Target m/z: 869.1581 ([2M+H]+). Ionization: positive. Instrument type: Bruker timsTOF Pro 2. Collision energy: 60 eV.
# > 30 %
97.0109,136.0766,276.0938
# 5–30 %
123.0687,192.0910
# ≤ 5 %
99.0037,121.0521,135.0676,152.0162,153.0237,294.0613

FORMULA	C20H19FN2O4S2
PRECURSOR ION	C40H39F2N4O8S4+
FRAGMENTS	97.0109 C5H5S+
GROUPS	amide, methoxy, aniline nitrogen, sulfonamide, benzene ring, thiophene, aryl fluoride
SMILES	c1cc(F)ccc1S(=O)(=O)N(CC(=O)NCc1cccs1)c1ccccc1OC
